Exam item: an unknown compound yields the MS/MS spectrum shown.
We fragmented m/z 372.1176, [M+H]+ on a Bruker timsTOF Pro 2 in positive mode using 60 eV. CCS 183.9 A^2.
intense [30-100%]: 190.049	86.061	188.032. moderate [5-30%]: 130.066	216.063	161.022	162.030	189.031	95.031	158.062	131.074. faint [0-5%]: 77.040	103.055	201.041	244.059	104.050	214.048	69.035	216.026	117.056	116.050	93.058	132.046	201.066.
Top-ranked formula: C16H16F3N3O4
Give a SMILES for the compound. FC(F)(F)Oc1cccc(N2CCC(NC(=O)N3CCCC3=O)C2=O)c1
